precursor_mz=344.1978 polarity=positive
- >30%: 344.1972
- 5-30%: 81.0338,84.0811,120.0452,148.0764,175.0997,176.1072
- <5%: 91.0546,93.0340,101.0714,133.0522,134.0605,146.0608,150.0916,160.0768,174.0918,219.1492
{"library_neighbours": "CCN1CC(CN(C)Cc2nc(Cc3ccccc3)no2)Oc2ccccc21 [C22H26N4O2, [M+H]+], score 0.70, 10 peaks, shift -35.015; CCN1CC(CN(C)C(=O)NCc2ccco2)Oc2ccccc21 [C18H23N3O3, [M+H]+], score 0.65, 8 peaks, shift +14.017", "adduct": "[M+H]+", "neutral_mass": "343.1896", "formula": "C19H25N3O3", "fragments": "176.1072 C11H14NO+; 148.0764 C9H10NO+; 120.0452 C7H6NO+; 84.0811 C5H10N+; 81.0338 C5H5O+", "groups": "amide, tertiary amine, aniline nitrogen, benzene ring, furan", "name": "2-{[(4-ethyl-3,4-dihydro-2H-1,4-benzoxazin-2-yl)methyl](methyl)amino}-N-[(furan-2-yl)methyl]acetamide", "smiles": "CCN1CC(CN(C)CC(=O)NCc2ccco2)Oc2ccccc21", "instrument": "Bruker timsTOF Pro 2", "collision_energy": "stepped 20/40/60 eV", "ccs": "179.4"}
